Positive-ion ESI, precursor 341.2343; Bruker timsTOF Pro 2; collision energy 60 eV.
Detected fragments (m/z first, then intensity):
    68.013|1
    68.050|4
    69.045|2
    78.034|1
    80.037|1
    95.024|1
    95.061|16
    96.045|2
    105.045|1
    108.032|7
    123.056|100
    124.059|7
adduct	[M+H]+
formula	C20H28N4O
smiles	CCc1c(C(=O)N2CCC(Nc3ccccc3)C2)cnn1C(C)(C)C
